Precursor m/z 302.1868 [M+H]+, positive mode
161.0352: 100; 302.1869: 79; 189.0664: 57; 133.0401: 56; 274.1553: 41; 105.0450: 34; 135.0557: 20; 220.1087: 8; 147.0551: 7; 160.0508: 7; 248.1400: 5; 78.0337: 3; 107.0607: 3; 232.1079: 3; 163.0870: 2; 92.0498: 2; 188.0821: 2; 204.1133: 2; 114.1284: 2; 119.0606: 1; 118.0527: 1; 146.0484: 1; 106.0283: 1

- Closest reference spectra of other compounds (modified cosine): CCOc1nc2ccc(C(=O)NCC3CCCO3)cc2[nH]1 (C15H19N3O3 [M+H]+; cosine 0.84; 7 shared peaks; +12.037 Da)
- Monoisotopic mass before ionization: 301.1790
- Formulas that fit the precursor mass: C9H25ClFN7O (+0.7 ppm), C17H23N3O2 (+1.6 ppm), C15H28NO3P (-3.8 ppm), C11H25F2N3O4 (-5.9 ppm), C15H22F3N3 (+9.8 ppm); 15 CHNOPSFCl formulas within 10 ppm
- Based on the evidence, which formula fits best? C17H23N3O2
- Parent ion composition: C17H24N3O2+
- Any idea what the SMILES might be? CCCN(CC1CC1)C(=O)c1ccc2[nH]c(OCC)nc2c1
- MS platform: Bruker timsTOF Pro 2
- Energy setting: 20/40/60 eV combined
- CCS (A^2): 177.5
